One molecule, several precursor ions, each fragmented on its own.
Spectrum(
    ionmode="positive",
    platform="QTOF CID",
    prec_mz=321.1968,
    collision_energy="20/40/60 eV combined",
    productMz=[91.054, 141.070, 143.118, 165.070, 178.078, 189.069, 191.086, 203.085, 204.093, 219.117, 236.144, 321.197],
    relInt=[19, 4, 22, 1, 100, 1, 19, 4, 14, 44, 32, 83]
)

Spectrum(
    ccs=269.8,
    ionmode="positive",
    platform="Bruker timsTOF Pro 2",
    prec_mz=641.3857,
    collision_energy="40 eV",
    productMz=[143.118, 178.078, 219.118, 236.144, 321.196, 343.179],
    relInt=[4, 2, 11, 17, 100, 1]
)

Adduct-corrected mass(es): 320.1895 from 321.1968 as [M+H]+, 320.1892 from 641.3857 as [2M+H]+.
Give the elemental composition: C21H24N2O. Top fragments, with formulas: from the [M+H]+ precursor, 236.144 C17H18N+, 219.117 C17H15+, 178.078 C14H10+, 143.118 C7H15N2O+, 91.054 C7H7+. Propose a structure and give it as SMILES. CCCNC(=O)NCC1CC2c3ccccc3C1c1ccccc12.
